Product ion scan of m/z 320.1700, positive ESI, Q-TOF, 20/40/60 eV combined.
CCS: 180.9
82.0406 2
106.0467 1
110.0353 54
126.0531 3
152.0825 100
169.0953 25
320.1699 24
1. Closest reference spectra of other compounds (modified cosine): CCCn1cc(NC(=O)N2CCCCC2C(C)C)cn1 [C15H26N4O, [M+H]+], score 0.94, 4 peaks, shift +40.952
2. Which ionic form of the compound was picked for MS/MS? [M+H]+
3. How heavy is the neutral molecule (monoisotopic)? 319.1620
4. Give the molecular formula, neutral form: C13H20F3N5O
5. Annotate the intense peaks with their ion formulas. 169.0953 C6H12F3N2+; 152.0825 C7H10N3O+; 126.0531 C4H7F3N+; 110.0353 C4H4N3O+
6. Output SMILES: CCCn1cc(NC(=O)N2CCN(CC(F)(F)F)CC2)cn1
